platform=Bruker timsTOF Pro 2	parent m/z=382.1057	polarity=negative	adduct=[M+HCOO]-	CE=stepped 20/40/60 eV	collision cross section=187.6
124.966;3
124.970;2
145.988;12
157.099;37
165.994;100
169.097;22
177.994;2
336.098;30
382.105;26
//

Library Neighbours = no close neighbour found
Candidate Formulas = C13H18F3N3O2S (+0.9 ppm), C13H21FNO6P (-4.6 ppm), C19H16FN3S (+7.7 ppm); 69 CHNOPSFCl formulas within 10 ppm
Formula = C13H18F3N3O2S
Fragments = 336.098 C13H17F3N3O2S-, 165.994 C5H3F3NS-, 157.099 C7H13N2O2-
Smiles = O=C(NCCc1nc(C(F)(F)F)cs1)NC1CCC(O)CC1
Name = 1-(4-hydroxycyclohexyl)-3-{2-[4-(trifluoromethyl)-1,3-thiazol-2-yl]ethyl}urea
